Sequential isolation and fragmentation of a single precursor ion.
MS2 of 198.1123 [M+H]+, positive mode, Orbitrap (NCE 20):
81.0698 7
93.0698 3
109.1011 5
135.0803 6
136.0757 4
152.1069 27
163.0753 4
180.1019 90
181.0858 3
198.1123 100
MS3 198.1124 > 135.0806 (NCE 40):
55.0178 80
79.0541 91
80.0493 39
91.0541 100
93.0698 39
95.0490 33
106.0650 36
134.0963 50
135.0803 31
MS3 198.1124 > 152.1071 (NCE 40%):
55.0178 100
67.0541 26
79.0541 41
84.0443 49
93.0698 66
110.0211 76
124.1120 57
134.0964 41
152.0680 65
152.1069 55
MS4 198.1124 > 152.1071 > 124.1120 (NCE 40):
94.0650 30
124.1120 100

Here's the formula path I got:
C10H16NO3+ -(CH5NO2)-> C9H11O+
C10H16NO3+ -(CH2O2)-> C9H14NO+ -(CO)-> C8H14N+
formula: C10H15NO3
smiles: O=C1CC(C(=O)O)C2CCCCC2N1
